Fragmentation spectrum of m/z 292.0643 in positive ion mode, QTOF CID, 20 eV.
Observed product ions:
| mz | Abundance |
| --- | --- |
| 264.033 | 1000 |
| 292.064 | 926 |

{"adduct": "[M+H]+", "candidate_formulas": "C14H13NO4S (+1.7 ppm), C15H9N5S (-2.9 ppm), C9H8F3N5O3 (-3.1 ppm), C9H13F4NO3S (+6.2 ppm); 47 CHNOPSFCl formulas within 10 ppm", "formula": "C14H13NO4S", "precursor_ion": "C14H14NO4S+", "smiles": "CCOC(=O)c1sc(-c2cccc(C(=O)O)c2)nc1C"}
